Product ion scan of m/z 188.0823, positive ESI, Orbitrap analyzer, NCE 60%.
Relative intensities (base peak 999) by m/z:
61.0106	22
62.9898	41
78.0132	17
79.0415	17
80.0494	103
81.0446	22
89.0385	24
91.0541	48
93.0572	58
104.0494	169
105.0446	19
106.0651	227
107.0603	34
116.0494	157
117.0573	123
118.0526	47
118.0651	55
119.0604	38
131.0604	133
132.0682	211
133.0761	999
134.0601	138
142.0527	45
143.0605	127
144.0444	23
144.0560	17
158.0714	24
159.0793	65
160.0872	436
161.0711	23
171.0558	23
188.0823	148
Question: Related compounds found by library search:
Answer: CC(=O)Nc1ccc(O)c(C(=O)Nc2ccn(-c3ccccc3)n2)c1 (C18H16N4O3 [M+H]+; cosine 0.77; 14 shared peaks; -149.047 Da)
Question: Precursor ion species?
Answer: [M+H]+
Question: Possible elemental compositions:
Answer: C10H9N3O (+2.5 ppm), C7H10FN3O2 (-3.6 ppm)
Question: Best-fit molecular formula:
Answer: C10H9N3O
Question: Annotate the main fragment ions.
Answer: 160.0872 C9H10N3+; 159.0793 C9H9N3+; 143.0605 C9H7N2+; 142.0527 C9H6N2+; 80.0494 C5H6N+
Question: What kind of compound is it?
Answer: Bipyridines and oligopyridines
Question: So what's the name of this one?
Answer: amrinone
Question: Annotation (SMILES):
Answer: c1cc(-c2c[nH]c(=O)c(N)c2)ccn1
